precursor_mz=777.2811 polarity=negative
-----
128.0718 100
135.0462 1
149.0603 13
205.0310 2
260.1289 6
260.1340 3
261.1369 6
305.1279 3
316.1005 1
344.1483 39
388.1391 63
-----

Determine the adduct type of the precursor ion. [2M-H]-. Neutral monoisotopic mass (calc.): 389.1450. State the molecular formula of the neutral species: C18H22F3NO5. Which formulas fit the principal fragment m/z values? 344.1483 C17H21F3NO3-, 149.0603 C9H9O2-, 128.0718 C6H10NO2-. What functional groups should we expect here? carboxylic acid, amide, methoxy, benzene ring, piperidine, trifluoromethyl. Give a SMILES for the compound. COc1cc(CCC(=O)N2CCCC(C(=O)O)C2)ccc1OCC(F)(F)F. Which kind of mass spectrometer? Bruker timsTOF Pro 2. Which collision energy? 60 eV. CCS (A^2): 263.7.
